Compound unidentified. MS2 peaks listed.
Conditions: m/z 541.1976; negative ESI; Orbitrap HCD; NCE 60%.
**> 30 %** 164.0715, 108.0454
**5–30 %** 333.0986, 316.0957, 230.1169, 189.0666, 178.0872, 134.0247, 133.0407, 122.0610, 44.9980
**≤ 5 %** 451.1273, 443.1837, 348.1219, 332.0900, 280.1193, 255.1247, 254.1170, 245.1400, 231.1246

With [M+HCOO]- as the ion type, we get M = 541.1976 - 44.9982 = 496.1994.
Candidate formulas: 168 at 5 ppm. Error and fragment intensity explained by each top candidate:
C25H29ClN6O3 +0.9 ppm, 100%
C26H24F4N6 -0.9 ppm, 100%
C24H29N6O4P +1.2 ppm, 100%
Candidates C25H29ClN6O3 and C26H24F4N6 explain the spectrum equally; C25H29ClN6O3 is correct (+0.9 ppm, RDBE 14).
Interpretation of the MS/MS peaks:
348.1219 C16H19ClN5O2-, loss of C10H11NO3
333.0986 C18H13N4O3-, loss of C8H17ClN2O2
164.0715 C9H10NO2-, loss of C17H20ClN5O3
134.0247 C7H4NO2-, loss of C19H26ClN5O3
133.0407 C7H5N2O-, loss of C19H25ClN4O4
122.0610 C7H8NO-, loss of C19H22ClN5O4
108.0454 C6H6NO-, loss of C20H24ClN5O4
So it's CCC(=O)Nc1cccc(Oc2nc(Nc3ccc(N4CCN(C)CC4)cc3OC)ncc2Cl)c1, which fits C25H29ClN6O3.
